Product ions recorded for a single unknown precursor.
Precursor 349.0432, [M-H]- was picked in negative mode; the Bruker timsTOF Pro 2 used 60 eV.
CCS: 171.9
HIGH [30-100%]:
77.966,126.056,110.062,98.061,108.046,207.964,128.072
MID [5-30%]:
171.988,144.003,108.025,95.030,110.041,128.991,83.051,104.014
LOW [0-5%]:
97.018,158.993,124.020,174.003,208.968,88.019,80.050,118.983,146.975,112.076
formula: C13H16ClFN2O4S
smiles: NC(=O)C1(CNS(=O)(=O)c2ccc(F)cc2Cl)CCOCC1
name: 4-[(2-chloro-4-fluorobenzenesulfonamido)methyl]oxane-4-carboxamide
